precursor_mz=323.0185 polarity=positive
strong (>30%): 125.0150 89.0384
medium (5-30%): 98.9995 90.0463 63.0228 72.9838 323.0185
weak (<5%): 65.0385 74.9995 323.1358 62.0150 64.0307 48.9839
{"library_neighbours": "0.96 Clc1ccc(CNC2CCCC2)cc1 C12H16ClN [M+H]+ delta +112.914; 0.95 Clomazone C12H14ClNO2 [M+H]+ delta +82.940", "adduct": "[M+H]+", "formula": "C13H11ClN4S2", "diagnostic_ions": "125.0150 = chlorobenzyl", "name": "2-amino-4-[(2-chlorobenzyl)sulfanyl]-6-(methylsulfanyl)pyrimidine-5-carbonitrile", "smiles": "CSc1nc(N)nc(SCc2ccccc2Cl)c1C#N", "instrument": "Orbitrap ID-X, MSn scans merged into one pseudo-MS2", "collision_energy": "stepped or merged NCE 20/30/40/60"}
